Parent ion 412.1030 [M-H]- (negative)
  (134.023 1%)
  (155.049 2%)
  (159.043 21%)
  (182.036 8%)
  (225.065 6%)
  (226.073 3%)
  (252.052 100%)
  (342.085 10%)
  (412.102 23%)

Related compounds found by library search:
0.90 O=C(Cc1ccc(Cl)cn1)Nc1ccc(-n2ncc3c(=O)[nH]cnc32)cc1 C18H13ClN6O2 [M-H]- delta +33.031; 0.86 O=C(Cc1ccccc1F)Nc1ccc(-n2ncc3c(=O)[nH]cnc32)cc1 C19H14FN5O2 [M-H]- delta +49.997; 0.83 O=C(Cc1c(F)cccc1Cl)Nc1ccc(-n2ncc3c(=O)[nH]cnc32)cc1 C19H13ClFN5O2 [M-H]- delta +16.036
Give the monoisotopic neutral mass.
413.1100
Suggest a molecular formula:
C20H14F3N5O2
Which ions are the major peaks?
252.052 C12H6N5O2-; 226.073 C11H8N5O-; 159.043 C8H6F3-
Propose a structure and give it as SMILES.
O=C(Cc1cccc(C(F)(F)F)c1)Nc1ccc(-n2ncc3c(=O)[nH]cnc32)cc1
MS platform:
Bruker timsTOF Pro 2
CE:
40 eV
CCS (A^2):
199.7
